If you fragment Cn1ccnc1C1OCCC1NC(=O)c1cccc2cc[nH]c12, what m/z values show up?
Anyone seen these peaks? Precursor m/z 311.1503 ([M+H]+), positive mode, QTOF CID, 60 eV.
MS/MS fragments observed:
89.039|0.159 109.077|0.022 116.050|1.000 123.093|0.057 138.103|0.023 144.045|0.198 150.104|0.037
Collision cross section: 175.1
